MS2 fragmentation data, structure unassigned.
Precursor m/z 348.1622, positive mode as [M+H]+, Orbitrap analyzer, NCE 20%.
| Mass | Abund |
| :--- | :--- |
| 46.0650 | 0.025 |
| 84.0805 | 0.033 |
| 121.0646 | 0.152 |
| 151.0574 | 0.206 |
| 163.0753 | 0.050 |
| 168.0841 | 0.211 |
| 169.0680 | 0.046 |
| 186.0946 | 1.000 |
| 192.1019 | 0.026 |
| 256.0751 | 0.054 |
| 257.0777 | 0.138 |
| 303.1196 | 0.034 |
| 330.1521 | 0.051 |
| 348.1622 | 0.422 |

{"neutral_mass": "347.1555", "precursor_ion": "C19H26NO3S+", "fragments": "330.1521 C19H24NO2S+, 186.0946 C9H16NOS+, 168.0841 C9H14NS+, 151.0574 C9H11S+, 121.0646 C8H9O+", "neutral_losses": "H2O (water) to 330.1521", "diagnostic_ions": "121.0646 = methoxybenzyl", "formula": "C19H25NO3S", "rdbe": "8", "groups": "amide; alcohol; methoxy; benzene ring; thiophene", "smiles": "COc1ccc(CCC(=O)NCCC(CCO)c2cccs2)cc1"}
